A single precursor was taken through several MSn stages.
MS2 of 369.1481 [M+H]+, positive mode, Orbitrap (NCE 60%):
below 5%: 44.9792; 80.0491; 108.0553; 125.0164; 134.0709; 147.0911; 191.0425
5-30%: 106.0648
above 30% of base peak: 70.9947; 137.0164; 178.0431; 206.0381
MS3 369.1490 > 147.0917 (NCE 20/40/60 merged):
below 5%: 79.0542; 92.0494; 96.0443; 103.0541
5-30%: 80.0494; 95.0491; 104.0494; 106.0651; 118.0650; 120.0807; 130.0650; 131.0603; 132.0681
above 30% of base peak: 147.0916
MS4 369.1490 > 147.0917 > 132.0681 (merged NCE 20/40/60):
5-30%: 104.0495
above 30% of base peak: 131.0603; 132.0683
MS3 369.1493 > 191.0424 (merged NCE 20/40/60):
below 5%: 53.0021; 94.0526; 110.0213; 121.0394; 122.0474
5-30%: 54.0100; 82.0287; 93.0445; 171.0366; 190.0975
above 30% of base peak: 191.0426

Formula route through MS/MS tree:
C18H21N6OS+ -(C9H10N4OS)-> C9H11N2+ -(CH3)-> C8H8N2+
Formula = C18H20N6OS
Smiles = Cc1nc(-c2cnn(C)c2)sc1C(=O)N1CCNCC1c1cccnc1
Name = 1-[4-methyl-2-(1-methyl-1H-pyrazol-4-yl)-1,3-thiazole-5-carbonyl]-2-(pyridin-3-yl)piperazine
